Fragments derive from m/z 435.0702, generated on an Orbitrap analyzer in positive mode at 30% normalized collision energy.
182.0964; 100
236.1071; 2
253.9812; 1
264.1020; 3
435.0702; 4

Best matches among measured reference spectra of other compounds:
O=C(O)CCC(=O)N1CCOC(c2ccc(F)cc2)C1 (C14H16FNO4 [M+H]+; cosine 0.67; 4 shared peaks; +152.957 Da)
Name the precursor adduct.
[M+H]+
Which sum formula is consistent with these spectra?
C23H19BrN2O2
Annotated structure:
C1(C(=O)Nc2ccccc2Br)CC(=O)N(c2ccc3c4c(cccc24)CC3)C1
